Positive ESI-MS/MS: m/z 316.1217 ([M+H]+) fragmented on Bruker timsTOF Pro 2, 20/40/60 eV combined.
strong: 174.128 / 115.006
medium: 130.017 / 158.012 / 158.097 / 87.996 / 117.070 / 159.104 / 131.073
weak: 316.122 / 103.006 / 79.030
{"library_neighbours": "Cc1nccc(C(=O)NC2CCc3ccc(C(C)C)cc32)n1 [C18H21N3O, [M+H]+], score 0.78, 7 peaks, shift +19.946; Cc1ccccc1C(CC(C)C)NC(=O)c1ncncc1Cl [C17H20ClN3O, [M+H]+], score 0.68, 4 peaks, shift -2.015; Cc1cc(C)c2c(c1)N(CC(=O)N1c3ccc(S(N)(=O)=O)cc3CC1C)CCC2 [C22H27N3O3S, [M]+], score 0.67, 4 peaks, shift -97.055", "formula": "C17H18ClN3O", "precursor_ion": "C17H19ClN3O+", "fragments": "174.128 C12H16N+; 159.104 C11H13N+; 158.097 C11H12N+; 158.012 C5H5ClN3O+; 131.073 C9H9N+; 130.017 C4H5ClN3+; 117.070 C9H9+; 115.006 C4H4ClN2+", "name": "5-chloro-N-[6-(propan-2-yl)-2,3-dihydro-1H-inden-1-yl]pyrimidine-4-carboxamide", "smiles": "CC(C)c1ccc2c(c1)C(NC(=O)c1ncncc1Cl)CC2"}
